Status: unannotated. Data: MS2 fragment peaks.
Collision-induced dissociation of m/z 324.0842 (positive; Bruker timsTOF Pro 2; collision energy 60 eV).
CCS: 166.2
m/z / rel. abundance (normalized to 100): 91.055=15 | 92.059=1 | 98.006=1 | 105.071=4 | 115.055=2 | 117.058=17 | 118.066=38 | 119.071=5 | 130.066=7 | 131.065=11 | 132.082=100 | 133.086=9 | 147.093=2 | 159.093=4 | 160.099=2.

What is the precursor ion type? [M+H]+. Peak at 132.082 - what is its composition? C9H10N+. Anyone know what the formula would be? C14H17N3O2S2. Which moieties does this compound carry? tertiary amine; aniline nitrogen; sulfonamide; benzene ring; thiazole. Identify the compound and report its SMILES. CS(=O)(=O)N1CCN(Cc2nccs2)Cc2ccccc21.
